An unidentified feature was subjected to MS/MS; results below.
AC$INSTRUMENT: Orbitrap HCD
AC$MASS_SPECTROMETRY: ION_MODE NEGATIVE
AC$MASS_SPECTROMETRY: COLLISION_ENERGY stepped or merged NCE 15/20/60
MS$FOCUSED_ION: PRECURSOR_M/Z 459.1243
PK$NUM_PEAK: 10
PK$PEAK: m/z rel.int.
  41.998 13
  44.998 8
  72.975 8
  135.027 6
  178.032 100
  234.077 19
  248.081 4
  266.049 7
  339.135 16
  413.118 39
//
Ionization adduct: [M+HCOO]-
Molecular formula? C22H18N6OS
Candidate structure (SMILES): c1cn2c(SCC(=O)NCc3ccccc3)nnc2c2cc(-c3ccccc3)nn12
Identify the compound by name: N-BENZYL-2-[(9-PHENYLPYRAZOLO[1,5-A][1,2,4]TRIAZOLO[3,4-C]PYRAZIN-3-YL)SULFANYL]ACETAMIDE
